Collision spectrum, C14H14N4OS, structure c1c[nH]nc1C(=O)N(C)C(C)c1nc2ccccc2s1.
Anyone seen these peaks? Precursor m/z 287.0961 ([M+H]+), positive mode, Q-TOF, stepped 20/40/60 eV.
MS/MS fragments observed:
MZ abundance
95.025 0.09
109.012 0.26
126.067 0.07
136.022 0.02
162.039 1.00
Collision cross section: 163.3
